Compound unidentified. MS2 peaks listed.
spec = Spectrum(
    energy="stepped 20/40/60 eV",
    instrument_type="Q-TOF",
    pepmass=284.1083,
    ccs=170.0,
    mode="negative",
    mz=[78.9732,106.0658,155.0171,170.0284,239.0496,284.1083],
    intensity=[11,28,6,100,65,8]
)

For [M-H]- the neutral molecule weighs 284.1083 + 1.0073 = 285.1156.
Of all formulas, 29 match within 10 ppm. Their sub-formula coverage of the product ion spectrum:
C10H13F2N7O +2.1 ppm, 95%
C12H19N3O3S +3.0 ppm, 100%
C13H12FN7 +6.2 ppm, 95%
Alternative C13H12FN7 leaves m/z 78.9732 unexplained; C12H19N3O3S annotates it as HNO2S-.
Of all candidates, C12H19N3O3S explains the product ions best (+3.0 ppm, RDBE 5).
Major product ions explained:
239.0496 C10H11N2O3S-, loss of dimethylamine or ethylamine (C2H7N)
170.0284 C7H8NO2S-, loss of C5H10N2O
155.0171 C7H7O2S-, loss of C5H11N3O
78.9732 HNO2S-, loss of C12H17N2O
ID: Cc1ccccc1S(=O)(=O)NCCNC(=O)N(C)C  FORMULA: C12H19N3O3S
